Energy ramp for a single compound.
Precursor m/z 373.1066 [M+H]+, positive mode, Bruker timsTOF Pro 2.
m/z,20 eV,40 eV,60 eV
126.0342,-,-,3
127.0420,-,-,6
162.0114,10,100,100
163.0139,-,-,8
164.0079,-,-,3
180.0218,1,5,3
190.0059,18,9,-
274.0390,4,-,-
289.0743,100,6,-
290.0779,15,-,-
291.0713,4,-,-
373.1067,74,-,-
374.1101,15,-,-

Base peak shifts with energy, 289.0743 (C15H14ClN2O2+) first, then 162.0114 (C9H5ClN+) at the top of the ramp.
{"formula": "C18H17ClN4O3", "smiles": "COC1CC(c2nnc(C)o2)N(C(=O)c2ccc3ccc(Cl)cc3n2)C1"}
